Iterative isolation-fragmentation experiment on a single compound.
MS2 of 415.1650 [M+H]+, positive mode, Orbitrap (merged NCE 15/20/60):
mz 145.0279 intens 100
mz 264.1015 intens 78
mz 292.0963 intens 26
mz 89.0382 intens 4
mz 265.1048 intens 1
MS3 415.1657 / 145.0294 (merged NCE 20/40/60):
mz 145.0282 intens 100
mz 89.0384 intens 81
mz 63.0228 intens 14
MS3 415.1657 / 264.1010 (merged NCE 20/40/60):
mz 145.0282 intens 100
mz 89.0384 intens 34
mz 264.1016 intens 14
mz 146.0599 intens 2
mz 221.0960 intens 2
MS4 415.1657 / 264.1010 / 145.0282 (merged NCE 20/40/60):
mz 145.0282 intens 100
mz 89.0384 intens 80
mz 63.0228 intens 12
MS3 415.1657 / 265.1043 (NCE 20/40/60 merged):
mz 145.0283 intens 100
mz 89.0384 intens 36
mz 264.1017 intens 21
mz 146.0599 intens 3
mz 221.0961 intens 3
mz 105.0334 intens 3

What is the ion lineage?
C25H23N2O4+, minus C16H18N2O2 gives C9H5O2+
C25H23N2O4+, minus C8H9NO2 gives C17H14NO2+, minus C8H9N gives C9H5O2+
Q: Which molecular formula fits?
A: C25H22N2O4
Q: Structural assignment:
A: COc1cccc(NC(=O)C(Cc2ccccc2)NC(=O)c2cc3ccccc3o2)c1
Q: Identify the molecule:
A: EiM08-08779
